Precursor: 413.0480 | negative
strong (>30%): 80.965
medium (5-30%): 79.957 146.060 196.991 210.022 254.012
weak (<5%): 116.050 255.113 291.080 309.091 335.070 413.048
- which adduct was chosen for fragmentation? [M-H]-
- Which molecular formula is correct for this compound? C16H18N2O7S2
- Compound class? Amino acids, peptides, and analogues
- Which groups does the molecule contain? carboxylic acid; amide; lactam; sulfonic acid; thioether; benzene ring
- Top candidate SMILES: N(C(=O)C(c1ccccc1)S(=O)(=O)O)C1C(=O)N2C1SC(C)(C)C2C(=O)O
- Compound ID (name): Sulbenicillin
- MS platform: Orbitrap ID-X
- Which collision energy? NCE 30
